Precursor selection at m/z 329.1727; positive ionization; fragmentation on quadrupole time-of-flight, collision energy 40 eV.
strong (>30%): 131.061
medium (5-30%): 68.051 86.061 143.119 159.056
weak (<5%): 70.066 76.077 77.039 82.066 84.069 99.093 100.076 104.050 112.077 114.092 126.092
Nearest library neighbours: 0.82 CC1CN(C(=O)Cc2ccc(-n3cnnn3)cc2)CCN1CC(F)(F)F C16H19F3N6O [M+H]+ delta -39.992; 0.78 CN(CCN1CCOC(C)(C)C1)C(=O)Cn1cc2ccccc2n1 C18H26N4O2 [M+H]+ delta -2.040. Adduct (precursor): [M+H]+. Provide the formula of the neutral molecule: C16H20N6O2. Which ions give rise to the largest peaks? 143.119 C7H15N2O+; 126.092 C7H12NO+; 114.092 C6H12NO+; 86.061 C4H8NO+; 68.051 C4H6N+. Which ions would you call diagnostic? 100.076 = methylene-morpholinium; 77.039 = phenyl; 70.066 = pyrrolinium (proline/pyrrolidine immonium). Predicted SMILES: n1ncn(-c2ccc(CC(=O)N3CC4OCCN(C)C4C3)cc2)n1.
